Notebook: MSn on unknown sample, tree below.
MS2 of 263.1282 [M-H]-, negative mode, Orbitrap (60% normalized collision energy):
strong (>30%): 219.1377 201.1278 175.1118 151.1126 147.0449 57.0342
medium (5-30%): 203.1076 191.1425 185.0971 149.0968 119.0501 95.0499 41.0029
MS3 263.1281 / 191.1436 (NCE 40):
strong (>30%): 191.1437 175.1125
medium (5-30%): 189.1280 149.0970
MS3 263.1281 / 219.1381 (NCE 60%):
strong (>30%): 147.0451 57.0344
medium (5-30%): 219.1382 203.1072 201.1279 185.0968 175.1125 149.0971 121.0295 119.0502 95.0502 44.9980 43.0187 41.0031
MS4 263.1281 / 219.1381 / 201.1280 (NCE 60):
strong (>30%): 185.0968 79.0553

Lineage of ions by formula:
C15H19O4-, minus C2O3 gives C13H19O-
C15H19O4-, minus CO2 gives C14H19O2-, minus H2O gives C14H17O-
Write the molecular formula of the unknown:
C15H20O4
Structure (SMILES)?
CC1=C2CC3OC3(C)CCC3OC3(C)CC2OC1=O
